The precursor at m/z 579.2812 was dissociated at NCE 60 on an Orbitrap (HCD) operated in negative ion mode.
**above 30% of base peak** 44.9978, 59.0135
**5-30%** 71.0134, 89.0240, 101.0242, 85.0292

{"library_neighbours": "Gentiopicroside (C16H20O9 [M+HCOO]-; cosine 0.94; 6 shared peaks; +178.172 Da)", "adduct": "[M+HCOO]-", "candidate_formulas": "C29H42O9 (+0.2 ppm), C33H40ClFN2O (+3.1 ppm), C25H41ClF6N2O (+3.4 ppm), C25H41F3N4O3S (-4.0 ppm), C27H39FN4O6 (-4.4 ppm); 128 CHNOPSFCl formulas within 5 ppm", "formula": "C29H42O9", "fragments": "101.0242 C4H5O3-; 89.0240 C3H5O3-; 71.0134 C3H3O2-; 59.0135 C2H3O2-; 44.9978 CHO2-", "smiles": "CC12CCC(OC3OC(CO)C(O)C(O)C3O)CC1=CCC1C2CCC2(C)C(C3=CC(=O)OC3)CCC12O"}
